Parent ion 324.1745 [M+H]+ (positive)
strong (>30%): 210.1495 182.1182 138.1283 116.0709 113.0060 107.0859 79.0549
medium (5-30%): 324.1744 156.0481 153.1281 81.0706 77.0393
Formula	C16H25N3O2S
Smiles	C(C)c1nnsc1C(=O)N(C)C1CC(OCC)C12CCCC2
Instrument	Bruker timsTOF Pro 2
Collision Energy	stepped 20/40/60 eV
Ccs	174.6
